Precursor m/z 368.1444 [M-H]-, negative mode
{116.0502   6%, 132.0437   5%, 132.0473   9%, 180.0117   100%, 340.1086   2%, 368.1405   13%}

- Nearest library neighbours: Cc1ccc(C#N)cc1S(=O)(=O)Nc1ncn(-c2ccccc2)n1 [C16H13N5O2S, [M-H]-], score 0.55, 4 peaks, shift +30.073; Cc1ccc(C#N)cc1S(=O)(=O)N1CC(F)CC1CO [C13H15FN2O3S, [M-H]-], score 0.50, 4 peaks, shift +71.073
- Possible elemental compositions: C20H23N3O2S (+1.6 ppm), C15H24ClN7S (+3.9 ppm), C14H28ClN3O4S (+7.5 ppm); 77 CHNOPSFCl formulas within 10 ppm
- Formula: C20H23N3O2S
- Annotated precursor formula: C20H22N3O2S-
- Putative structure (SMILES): Cc1cccc(NC2CCN(S(=O)(=O)c3ccc(C#N)c(C)c3)CC2)c1
- Annotated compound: 2-methyl-4-({4-[(3-methylphenyl)amino]piperidin-1-yl}sulfonyl)benzonitrile
- Which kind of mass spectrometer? Bruker timsTOF Pro 2
- Collision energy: 20 eV
- Collision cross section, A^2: 190.2
